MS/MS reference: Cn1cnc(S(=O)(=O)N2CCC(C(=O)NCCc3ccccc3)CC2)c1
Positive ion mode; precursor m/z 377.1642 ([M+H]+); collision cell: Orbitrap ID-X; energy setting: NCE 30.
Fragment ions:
low (0-5%): 147.022 [C4H7N2O2S+]
mid (5-30%): 295.111 [C14H19N2O3S+], 162.033 [C4H8N3O2S+], 131.027, 122.096 [C8H12N+], 110.060 [C6H8NO+], 105.070 [C8H9+], 83.060 [C4H7N2+]
high (30-100%): 377.164 [C18H25N4O3S+], 256.075 [C10H14N3O3S+], 228.080 [C9H14N3O2S+], 174.033 [C5H8N3O2S+]
